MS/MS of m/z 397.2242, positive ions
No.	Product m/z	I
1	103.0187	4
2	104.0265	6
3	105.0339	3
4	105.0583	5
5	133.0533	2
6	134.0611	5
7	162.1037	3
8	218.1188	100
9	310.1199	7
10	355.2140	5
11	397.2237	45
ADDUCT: [M+H]+
FORMULA: C22H28N4O3
FRAGMENTS: 310.1199 C17H16N3O3+, 218.1188 C13H16NO2+, 105.0583 C7H7N+
RDBE: 11
SMILES: Cc1nnc(C23CCC2CCN3C(=O)c2ccc(C(=O)NCC(C)(C)C)cc2)o1
INSTRUMENT: Bruker timsTOF Pro 2
COLLISION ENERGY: stepped 20/40/60 eV
CCS: 202.4
